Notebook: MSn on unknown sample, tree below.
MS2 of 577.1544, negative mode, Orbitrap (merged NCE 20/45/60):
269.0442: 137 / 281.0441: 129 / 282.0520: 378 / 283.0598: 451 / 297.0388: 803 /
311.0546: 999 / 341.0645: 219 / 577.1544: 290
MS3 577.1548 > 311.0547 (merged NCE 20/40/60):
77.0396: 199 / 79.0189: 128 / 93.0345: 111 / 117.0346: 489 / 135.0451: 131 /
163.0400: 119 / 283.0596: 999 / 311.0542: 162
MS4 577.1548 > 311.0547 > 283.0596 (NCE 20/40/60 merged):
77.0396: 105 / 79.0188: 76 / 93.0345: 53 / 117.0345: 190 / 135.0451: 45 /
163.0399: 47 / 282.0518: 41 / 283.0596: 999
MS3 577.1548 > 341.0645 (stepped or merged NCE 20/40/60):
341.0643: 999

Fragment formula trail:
C27H29O14- -(C10H18O8)-> C17H11O6- -(CO)-> C16H11O5-
C27H29O14- -(C9H16O7)-> C18H13O7-
{"adduct": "[M-H]-", "formula": "C27H30O14", "class": "Flavonoids / Flavonoid glycosides", "smiles": "CC1OC(Oc2cc(O)c3c(=O)cc(-c4ccc(O)cc4)oc3c2C2OC(CO)C(O)C(O)C2O)C(O)C(O)C1O"}
